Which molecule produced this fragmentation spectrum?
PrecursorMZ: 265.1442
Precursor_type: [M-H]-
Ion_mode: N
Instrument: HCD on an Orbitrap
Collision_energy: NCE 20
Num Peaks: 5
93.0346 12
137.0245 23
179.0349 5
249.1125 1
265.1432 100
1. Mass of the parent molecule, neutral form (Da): 266.1518
2. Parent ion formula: C15H21O4-
3. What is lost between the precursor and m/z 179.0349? C6H14
4. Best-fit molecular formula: C15H22O4
5. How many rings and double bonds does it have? 5
6. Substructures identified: carboxylic acid; phenol; alcohol; benzene ring
7. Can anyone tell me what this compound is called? S-Sydonic acid
8. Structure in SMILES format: c1(C(=O)O)ccc(C(C)(O)CCCC(C)C)c(O)c1
